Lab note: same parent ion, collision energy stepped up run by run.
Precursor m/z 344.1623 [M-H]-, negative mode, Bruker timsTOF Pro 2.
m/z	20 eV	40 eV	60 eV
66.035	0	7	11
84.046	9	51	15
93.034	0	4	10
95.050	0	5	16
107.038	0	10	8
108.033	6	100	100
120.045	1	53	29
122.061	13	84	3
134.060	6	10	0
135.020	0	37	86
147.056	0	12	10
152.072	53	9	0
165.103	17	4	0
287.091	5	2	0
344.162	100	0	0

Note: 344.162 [C18H22N3O4-] is the top peak at low CE, replaced by 108.033 [C5H4N2O-] once the energy is high.
1. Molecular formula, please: C18H23N3O4
2. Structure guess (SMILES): CC(C)COc1ccc(NC(=O)N2CCOC(c3ccco3)C2)cn1
